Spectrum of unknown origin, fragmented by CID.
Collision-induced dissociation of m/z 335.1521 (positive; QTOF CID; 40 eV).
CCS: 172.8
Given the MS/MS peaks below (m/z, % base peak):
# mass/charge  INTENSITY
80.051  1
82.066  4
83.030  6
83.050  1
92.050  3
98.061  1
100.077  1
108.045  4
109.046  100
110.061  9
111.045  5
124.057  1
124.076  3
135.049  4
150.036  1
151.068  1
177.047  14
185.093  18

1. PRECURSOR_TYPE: [M+H]+
2. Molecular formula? C16H19FN4O3
3. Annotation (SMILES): CNC(=O)CC1CN(c2nc(Cc3ccc(F)cc3)no2)CC1O
